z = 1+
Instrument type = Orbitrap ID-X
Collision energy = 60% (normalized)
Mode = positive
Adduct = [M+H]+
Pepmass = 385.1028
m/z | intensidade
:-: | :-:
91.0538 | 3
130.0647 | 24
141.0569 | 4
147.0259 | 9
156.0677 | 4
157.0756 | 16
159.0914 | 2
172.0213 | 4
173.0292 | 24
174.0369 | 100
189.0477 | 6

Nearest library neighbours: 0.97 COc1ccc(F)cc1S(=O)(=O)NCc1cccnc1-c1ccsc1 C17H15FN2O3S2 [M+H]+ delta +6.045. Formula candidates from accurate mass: C10H13ClF4N10 (+1.5 ppm), C11H19F2N6O3PS (+2.7 ppm), C20H20N2O2S2 (-2.9 ppm), C15H24Cl2FN2O2P (+4.9 ppm); 89 CHNOPSFCl formulas within 5 ppm. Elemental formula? C20H20N2O2S2. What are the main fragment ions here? 189.0477 C10H9N2S+, 174.0369 C10H8NS+, 173.0292 C10H7NS+, 172.0213 C10H6NS+, 147.0259 C9H7S+, 91.0538 C7H7+. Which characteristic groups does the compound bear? sulfonamide; benzene ring; pyridine; thiophene. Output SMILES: O=S(=O)(NCc1cccnc1-c1cccs1)c1ccc2c(c1)CCCC2.
